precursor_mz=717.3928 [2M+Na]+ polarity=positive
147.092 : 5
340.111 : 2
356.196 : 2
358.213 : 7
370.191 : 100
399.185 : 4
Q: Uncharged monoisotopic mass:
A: 347.2009
Q: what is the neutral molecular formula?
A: C19H26FN3O2
Q: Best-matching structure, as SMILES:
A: CC(=O)N1CCCN(C(=O)NC(c2ccc(F)cc2)C2CCC2)CC1
Q: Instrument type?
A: Bruker timsTOF Pro 2
Q: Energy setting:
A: stepped 20/40/60 eV
Q: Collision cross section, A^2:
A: 259.6
